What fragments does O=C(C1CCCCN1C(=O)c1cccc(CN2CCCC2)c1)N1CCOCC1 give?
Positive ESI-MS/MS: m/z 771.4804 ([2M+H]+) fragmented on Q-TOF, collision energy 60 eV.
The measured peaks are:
tall (over 30%): m/z 299.1760, 271.1810
medium (5 to 30%): m/z 188.1074, 119.0501
short (up to 5%): m/z 202.1240
Ion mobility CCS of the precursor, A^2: 273.0
